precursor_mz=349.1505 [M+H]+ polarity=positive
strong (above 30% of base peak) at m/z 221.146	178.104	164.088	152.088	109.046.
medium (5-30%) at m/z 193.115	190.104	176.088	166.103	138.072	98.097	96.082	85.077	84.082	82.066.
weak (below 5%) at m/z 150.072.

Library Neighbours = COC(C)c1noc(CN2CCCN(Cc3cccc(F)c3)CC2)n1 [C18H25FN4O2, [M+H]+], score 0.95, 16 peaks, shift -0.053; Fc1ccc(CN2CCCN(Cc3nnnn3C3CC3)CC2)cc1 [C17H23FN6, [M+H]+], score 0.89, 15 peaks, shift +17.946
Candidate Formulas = C10H21N8O4P (+2.5 ppm), C17H21FN4OS (+3.5 ppm), C13H27ClF2N2O2S (-5.1 ppm), C10H18F2N10S (+7.9 ppm); 68 CHNOPSFCl formulas within 10 ppm
Formula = C17H21FN4OS
Fragments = 221.146 C13H18FN2+, 164.088 C10H11FN+, 109.046 C7H6F+
Diagnostic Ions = 109.046 = fluorobenzyl
Smiles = O=C(CN1CCCN(Cc2ccccc2F)CC1)Nc1nccs1
Instrument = Bruker timsTOF Pro 2
Collision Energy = 40 eV
